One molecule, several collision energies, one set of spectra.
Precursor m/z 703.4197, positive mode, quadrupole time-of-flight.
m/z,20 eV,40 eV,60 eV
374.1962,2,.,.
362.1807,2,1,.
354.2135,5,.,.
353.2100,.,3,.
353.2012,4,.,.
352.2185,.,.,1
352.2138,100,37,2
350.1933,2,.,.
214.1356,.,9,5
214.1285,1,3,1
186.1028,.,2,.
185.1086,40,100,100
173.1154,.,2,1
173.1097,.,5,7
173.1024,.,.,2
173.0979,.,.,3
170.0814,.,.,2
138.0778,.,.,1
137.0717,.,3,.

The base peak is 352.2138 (C20H26N5O+) when the collision energy is low and 185.1086 (C12H13N2+) when it is high.
- Ion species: [2M+H]+
- Deduce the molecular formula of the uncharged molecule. C20H25N5O
- Please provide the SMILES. Cc1nn(-c2ccccc2)c(C)c1CNCC1CCOC1c1cn[nH]c1
- Compound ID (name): [(3,5-dimethyl-1-phenyl-1H-pyrazol-4-yl)methyl]({[(2S,3R)-2-(1H-pyrazol-4-yl)oxolan-3-yl]methyl})amine
